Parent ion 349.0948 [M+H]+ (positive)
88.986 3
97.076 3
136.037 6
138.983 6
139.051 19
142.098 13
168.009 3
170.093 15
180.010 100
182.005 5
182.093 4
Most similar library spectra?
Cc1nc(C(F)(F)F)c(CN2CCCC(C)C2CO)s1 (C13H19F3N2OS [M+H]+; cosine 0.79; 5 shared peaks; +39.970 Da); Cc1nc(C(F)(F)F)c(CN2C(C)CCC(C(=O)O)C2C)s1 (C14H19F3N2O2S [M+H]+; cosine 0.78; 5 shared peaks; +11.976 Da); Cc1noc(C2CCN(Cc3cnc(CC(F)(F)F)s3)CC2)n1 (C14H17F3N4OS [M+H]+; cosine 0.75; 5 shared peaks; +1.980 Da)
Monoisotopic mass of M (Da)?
348.0868
Formulas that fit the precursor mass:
C14H20O8S (-1.0 ppm), C15H13FN4O5 (+1.5 ppm), C13H15F3N4O2S (+2.1 ppm), C19H13FN4S (+8.7 ppm); 112 CHNOPSFCl formulas within 10 ppm
Write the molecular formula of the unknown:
C13H15F3N4O2S
Peak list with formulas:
182.093 C8H12N3O2+; 180.010 C6H5F3NS+; 170.093 C7H12N3O2+; 142.098 C6H12N3O+; 139.051 C6H7N2O2+; 97.076 C5H9N2+
Index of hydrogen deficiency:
7
Proposed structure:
Cc1nc(C(F)(F)F)c(CN2CCN3C(=O)C(=O)NCC3C2)s1
State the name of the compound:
8-{[2-methyl-4-(trifluoromethyl)-1,3-thiazol-5-yl]methyl}-octahydro-1H-[1,4]diazino[1,2-a]pyrazine-3,4-dione
Which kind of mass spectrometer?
Bruker timsTOF Pro 2
Which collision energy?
40 eV
CCS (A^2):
175.5
